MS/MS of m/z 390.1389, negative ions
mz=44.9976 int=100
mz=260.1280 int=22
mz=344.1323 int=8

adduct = [M+HCOO]-
candidate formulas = C11H25ClFN5O2S (+1.6 ppm), C13H22F3NO6 (+2.2 ppm), C19H23NO3S (+2.4 ppm), C11H19F4N5O3 (-4.9 ppm), C20H16FN5 (+5.0 ppm); 30 CHNOPSFCl formulas within 5 ppm
formula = C19H23NO3S
smiles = CCOc1ccc(CC(=O)NCC(O)(c2cccs2)C2CC2)cc1
instrument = Orbitrap ID-X
collision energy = NCE 15%
